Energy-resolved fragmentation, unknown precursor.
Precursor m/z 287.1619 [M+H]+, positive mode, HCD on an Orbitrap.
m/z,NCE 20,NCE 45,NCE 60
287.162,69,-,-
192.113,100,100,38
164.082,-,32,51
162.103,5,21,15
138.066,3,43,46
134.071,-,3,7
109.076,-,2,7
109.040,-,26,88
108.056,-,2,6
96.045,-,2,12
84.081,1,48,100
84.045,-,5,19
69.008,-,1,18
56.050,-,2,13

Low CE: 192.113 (C10H14N3O+) most intense. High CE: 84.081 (C5H10N+) most intense.
{"formula": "C14H18N6O", "smiles": "n1ccnc(NC2CCCN(c3nc(C)cc(=O)[nH]3)C2)c1"}
